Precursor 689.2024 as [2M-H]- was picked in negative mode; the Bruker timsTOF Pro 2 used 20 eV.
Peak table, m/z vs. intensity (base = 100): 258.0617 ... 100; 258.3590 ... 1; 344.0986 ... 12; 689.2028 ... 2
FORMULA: C15H20FNO5S
